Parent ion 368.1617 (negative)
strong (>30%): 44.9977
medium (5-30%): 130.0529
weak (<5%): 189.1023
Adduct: [M+HCOO]-
Candidate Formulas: C19H21N3O2 (+0.4 ppm), C16H25ClF3N (+2.3 ppm), C13H27Cl2N5 (-2.6 ppm); 14 CHNOPSFCl formulas within 5 ppm
Formula: C19H21N3O2
Fragments: 130.0529 C8H6N2-
Smiles: COCCn1ccc2c(NC(=O)NCc3ccccc3)cccc21
Name: 1-benzyl-3-(1-(2-methoxyethyl)-1H-indol-4-yl)urea
Instrument: Orbitrap ID-X
Collision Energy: NCE 60%
